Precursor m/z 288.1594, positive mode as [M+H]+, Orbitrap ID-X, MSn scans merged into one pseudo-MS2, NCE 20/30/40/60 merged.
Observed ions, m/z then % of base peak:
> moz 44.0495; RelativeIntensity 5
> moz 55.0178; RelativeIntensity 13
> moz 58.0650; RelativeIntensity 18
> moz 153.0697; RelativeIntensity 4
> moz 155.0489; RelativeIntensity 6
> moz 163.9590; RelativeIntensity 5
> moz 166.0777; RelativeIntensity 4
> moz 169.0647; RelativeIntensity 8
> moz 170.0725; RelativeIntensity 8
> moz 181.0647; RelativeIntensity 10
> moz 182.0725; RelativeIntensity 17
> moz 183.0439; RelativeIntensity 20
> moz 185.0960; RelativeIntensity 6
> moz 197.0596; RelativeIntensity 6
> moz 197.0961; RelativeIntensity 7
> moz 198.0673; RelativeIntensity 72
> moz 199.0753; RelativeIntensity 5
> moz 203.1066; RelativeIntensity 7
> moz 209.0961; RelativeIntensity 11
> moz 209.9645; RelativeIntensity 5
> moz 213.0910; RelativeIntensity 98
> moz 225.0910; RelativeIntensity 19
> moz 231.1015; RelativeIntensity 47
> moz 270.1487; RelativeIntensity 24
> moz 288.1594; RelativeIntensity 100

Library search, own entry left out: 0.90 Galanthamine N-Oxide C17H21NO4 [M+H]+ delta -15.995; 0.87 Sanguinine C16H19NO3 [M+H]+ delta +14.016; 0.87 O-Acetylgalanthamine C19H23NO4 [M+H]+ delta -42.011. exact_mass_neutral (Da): 287.1521. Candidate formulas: C17H21NO3 (-0.1 ppm), C15H23F2NS (+0.7 ppm), C7H19F2N7O3 (+1.3 ppm); 11 CHNOPSFCl formulas within 5 ppm. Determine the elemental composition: C17H21NO3. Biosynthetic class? Alkaloids / Tyrosine alkaloids / Amarylidaceae alkaloids. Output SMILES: c12c(OC)ccc3c1C1(C=CC(O)CC1O2)CCN(C)C3. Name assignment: galanthamine. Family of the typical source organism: Amaryllidaceae.
